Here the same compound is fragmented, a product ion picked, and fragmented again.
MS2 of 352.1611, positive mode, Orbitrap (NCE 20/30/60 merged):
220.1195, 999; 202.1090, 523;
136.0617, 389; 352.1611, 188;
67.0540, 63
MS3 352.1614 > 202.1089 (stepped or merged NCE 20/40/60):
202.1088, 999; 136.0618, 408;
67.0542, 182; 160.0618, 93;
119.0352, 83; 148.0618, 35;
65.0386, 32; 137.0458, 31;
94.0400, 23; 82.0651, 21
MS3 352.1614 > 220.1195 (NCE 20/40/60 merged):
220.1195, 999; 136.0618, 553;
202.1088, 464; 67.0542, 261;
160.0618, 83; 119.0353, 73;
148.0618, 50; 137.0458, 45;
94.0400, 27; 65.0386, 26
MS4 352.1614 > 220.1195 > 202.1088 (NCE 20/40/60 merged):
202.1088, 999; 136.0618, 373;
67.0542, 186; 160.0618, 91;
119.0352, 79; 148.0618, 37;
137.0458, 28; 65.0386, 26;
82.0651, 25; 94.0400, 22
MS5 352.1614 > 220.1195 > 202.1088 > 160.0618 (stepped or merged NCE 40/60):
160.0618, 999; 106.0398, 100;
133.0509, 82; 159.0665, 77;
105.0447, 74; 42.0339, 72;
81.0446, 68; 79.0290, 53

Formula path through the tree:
C15H22N5O5+ -(C5H10O5)-> C10H12N5+
C15H22N5O5+ -(C5H8O4)-> C10H14N5O+ -(H2O)-> C10H12N5+ -(C3H6)-> C7H6N5+
adduct: [M+H]+
formula: C15H21N5O5
class: Nucleosides, nucleotides, and analogues > Purine nucleosides
smiles: OCC1OC(n2cnc3c(NC4CCCC4O)ncnc32)C(O)C1O
name: N-2-Hydroxycyclopentyladenosine
